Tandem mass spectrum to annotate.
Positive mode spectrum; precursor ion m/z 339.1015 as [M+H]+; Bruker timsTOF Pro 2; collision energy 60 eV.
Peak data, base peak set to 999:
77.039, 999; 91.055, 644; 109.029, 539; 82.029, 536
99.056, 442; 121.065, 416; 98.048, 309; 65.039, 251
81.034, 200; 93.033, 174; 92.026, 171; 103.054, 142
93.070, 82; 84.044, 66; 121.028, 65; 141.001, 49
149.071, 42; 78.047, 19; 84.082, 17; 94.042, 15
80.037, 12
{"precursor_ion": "C15H19N2O5S+", "fragments": "121.065 C8H9O+, 99.056 C4H7N2O+, 91.055 C7H7+, 82.029 C4H4NO+, 77.039 C6H5+", "diagnostic_ions": "77.039 = phenyl", "formula": "C15H18N2O5S", "name": "2-(4-ethoxybenzenesulfonyl)-N-(3-methyl-1,2-oxazol-5-yl)propanamide", "smiles": "CCOc1ccc(S(=O)(=O)C(C)C(=O)Nc2cc(C)no2)cc1"}
